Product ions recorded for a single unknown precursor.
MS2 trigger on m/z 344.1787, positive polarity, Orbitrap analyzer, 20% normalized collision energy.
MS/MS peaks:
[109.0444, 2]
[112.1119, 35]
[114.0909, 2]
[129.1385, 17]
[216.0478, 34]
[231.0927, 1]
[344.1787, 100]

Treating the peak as [M+H]+ leaves a neutral of 344.1787 - 1.0073 = 343.1714 Da.
20 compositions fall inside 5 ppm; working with C19H25N3OS (-1.2 ppm; RDBE 9).
Given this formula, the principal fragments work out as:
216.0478 C12H10NOS+, loss of C7H16N2
129.1385 C7H17N2+, loss of C12H9NOS
112.1119 C7H14N+, loss of C12H12N2OS
Substructure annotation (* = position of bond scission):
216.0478 *C(=O)Cc1csc(-c2ccc(C)cc2)n1
129.1385 *NCC1CCN(C)CC1
112.1119 *CC1CCN(C)CC1
The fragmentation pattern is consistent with Cc1ccc(-c2nc(CC(=O)NCC3CCN(C)CC3)cs2)cc1, formula C19H25N3OS.
